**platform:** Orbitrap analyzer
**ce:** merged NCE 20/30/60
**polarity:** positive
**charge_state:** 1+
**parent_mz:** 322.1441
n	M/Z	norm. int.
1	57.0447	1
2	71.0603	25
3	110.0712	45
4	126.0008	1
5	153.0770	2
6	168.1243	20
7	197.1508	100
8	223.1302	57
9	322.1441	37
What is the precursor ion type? [M+H]+
Neutral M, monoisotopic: 321.1372
Parent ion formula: C13H20N7OS+
Label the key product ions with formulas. 223.1302 C9H15N6O+, 197.1508 C8H17N6+, 168.1243 C7H14N5+
Formula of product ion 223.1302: C9H15N6O+
Seeing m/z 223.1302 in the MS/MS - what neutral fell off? C4H5NS
Identify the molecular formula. C13H19N7OS
RDBE: 8
Moieties: urea, thiophene
Suggested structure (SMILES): CN(C)c1nc(CNC(=O)Nc2cccs2)nc(N(C)C)n1
